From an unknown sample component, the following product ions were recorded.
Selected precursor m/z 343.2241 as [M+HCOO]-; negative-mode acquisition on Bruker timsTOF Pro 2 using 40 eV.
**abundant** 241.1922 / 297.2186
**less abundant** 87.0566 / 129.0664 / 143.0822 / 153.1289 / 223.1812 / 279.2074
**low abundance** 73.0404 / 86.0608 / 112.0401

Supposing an [M+HCOO]- ion, M works out to 343.2241 - 44.9982 = 298.2259 Da.
Tolerance 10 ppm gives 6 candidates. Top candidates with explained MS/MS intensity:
C16H30N2O3 +0.9 ppm, 100%
C9H27FN8O2 +6.0 ppm, 86%
C14H27FN6 -7.5 ppm, 100%
Fragments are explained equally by C16H30N2O3 and C14H27FN6; identified formula C16H30N2O3 (+0.9 ppm, RDBE 3).
Subformula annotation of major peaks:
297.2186 C16H29N2O3-, loss of formic acid from the adduct (CH2O2)
279.2074 C16H27N2O2-, loss of CH4O3
241.1922 C13H25N2O2-, loss of C4H6O3
223.1812 C13H23N2O-, loss of C4H8O4
153.1289 C10H17O-, loss of C7H14N2O4
143.0822 C6H11N2O2-, loss of C11H20O3
129.0664 C5H9N2O2-, loss of C12H22O3
112.0401 C5H6NO2-, loss of C12H25NO3
87.0566 C3H7N2O-, loss of C14H24O4
The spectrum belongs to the C16H30N2O3 compound CCC(=O)NCC(=O)NCC1(O)CCC(C(C)(C)C)CC1.
